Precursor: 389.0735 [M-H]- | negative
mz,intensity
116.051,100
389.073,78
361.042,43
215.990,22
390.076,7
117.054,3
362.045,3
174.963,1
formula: C19H19ClN2O3S
rdbe: 11
groups: amide; sulfonamide; benzene ring; pyrrolidine; aryl chloride
smiles: CC(NS(=O)(=O)c1ccc(Cl)cc1)C(=O)N1C2CCC1c1ccccc12
instrument: Bruker timsTOF Pro 2
collision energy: stepped 20/40/60 eV
ccs: 190.7
